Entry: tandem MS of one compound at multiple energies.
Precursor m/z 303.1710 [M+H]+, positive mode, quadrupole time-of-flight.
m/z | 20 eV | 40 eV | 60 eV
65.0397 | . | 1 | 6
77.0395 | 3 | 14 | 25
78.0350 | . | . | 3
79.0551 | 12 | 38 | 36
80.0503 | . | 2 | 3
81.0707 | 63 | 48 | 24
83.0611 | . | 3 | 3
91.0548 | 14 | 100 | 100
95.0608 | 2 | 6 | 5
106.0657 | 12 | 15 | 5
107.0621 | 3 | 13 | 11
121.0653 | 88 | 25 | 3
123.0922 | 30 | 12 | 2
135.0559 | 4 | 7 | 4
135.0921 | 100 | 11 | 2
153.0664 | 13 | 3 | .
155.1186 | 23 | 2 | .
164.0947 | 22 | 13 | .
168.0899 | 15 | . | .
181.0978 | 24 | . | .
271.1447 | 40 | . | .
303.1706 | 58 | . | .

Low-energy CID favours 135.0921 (C8H11N2+), whereas high-energy CID favours 91.0548 (C7H7+).
- Give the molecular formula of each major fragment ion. 271.1447 C16H19N2O2+, 181.0978 C9H13N2O2+, 168.0899 C8H12N2O2+, 164.0947 C9H12N2O+, 155.1186 C8H15N2O+, 153.0664 C7H9N2O2+, 135.0921 C8H11N2+, 123.0922 C7H11N2+
- Identify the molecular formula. C17H22N2O3
- Structure, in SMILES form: c1(OCc2nc(C3(COC)CCCC3)no2)ccccc1C
- Name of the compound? 3-[1-(methoxymethyl)cyclopentyl]-5-[(2-methylphenoxy)methyl]-1,2,4-oxadiazole
